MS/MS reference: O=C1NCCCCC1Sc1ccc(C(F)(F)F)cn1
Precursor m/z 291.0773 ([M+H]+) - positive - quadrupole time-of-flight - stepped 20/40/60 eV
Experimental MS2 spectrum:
(67.0550, 3) = C5H7+,
(84.0814, 45) = C5H10N+,
(146.0220, 13) = C6H3F3N+,
(180.0097, 21) = C6H5F3NS+,
(204.0096, 15) = C8H5F3NS+,
(218.0256, 3) = C9H7F3NS+,
(229.0948, 5),
(232.0045, 16) = C9H5F3NOS+,
(246.0563, 13) = C11H11F3NS+,
(273.0673, 11) = C12H12F3N2S+,
(274.0514, 44) = C12H11F3NOS+,
(291.0781, 100) = C12H14F3N2OS+
Ion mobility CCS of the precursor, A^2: 156.7
